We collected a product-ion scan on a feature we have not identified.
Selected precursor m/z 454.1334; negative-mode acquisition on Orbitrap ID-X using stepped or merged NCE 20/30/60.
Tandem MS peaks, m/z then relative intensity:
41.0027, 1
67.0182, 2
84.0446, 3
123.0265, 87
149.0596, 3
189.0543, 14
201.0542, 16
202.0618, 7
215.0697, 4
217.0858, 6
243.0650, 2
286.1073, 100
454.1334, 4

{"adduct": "[M-H]-", "neutral_mass": "455.1403", "precursor_ion": "C24H24NO6S-", "fragments": "286.1073 C16H16NO4-, 217.0858 C13H13O3-, 215.0697 C13H11O3-, 202.0618 C12H10O3-, 201.0542 C12H9O3-, 189.0543 C11H9O3-, 123.0265 C7H7S-, 84.0446 C4H6NO-", "formula": "C24H25NO6S", "rdbe": "13", "class": "Organic acids and derivatives / Carboxylic acids and derivatives", "groups": "carboxylic acid; amide; phenol; thioether; benzene ring", "smiles": "Cc1c(CCC(=O)NC(CSCc2ccccc2)C(=O)O)c(=O)oc2c(C)c(O)ccc12", "name": "EiM07-29140"}
